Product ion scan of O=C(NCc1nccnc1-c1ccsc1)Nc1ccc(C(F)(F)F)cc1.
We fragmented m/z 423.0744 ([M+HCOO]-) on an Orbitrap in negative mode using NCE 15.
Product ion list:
160.037 100
216.023 99
377.068 70 C17H12F3N4OS-
190.044 9
